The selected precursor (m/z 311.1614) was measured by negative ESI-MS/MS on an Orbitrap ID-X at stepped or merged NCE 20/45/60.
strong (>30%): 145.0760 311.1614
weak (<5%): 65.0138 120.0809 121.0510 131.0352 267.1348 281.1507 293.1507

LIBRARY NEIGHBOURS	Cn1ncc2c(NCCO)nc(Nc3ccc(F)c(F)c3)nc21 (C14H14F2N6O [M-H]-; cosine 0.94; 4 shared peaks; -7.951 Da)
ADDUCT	[M-H]-
CANDIDATE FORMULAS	C11H20F4N6 (+0.4 ppm), C15H30ClFOS (-1.0 ppm), C16H20N6O (-3.8 ppm); 16 CHNOPSFCl formulas within 5 ppm
FORMULA	C16H20N6O
RDBE	10
SMILES	N(c1cc(C)cc(C)c1)c1nc(NCCO)c2cnn(C)c2n1
